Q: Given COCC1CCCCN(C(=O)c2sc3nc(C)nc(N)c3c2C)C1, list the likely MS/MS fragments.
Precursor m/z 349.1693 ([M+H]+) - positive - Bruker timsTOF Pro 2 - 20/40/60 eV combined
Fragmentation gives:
over 30%: [349.1711 [C17H25N4O2S+], 206.0393 [C9H8N3OS+]]
5 to 30%: [137.0175, 178.0442 [C8H8N3S+], 165.0125]
up to 5%: [110.0062]
